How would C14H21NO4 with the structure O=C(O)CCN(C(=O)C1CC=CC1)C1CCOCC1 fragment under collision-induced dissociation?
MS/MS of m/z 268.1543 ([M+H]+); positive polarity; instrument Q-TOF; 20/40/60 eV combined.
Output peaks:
67.0549; 0.16 (C5H7+) | 95.0496; 0.08 (C6H7O+) | 102.0555; 0.08 (C4H8NO2+) | 114.0917; 0.26 (C6H12NO+) | 156.1023; 0.05 (C8H14NO2+) | 174.1128; 1.00 (C8H16NO3+) | 250.1442; 0.07 (C14H20NO3+) | 268.1551; 0.06 (C14H22NO4+)
